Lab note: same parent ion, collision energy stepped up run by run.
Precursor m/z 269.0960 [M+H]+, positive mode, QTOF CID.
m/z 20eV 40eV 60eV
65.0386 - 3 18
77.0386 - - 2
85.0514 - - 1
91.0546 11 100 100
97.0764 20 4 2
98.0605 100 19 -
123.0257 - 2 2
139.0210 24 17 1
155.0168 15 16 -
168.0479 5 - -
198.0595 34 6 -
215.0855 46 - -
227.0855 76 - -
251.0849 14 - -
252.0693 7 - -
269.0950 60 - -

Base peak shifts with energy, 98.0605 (C5H8NO+) first, then 91.0546 (C7H7+) at the top of the ramp.
Major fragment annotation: 251.0849 C12H15N2O2S+, 227.0855 C10H15N2O2S+, 215.0855 C9H15N2O2S+, 198.0595 C9H12NO2S+, 155.0168 C7H7O2S+, 139.0210 C7H7OS+, 98.0605 C5H8NO+, 97.0764 C5H9N2+. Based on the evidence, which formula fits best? C12H16N2O3S. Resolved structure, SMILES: Cc1ccc(S(=O)(=O)N2CCNC(=O)CC2)cc1. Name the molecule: 1-(4-methylbenzenesulfonyl)-1,4-diazepan-5-one.
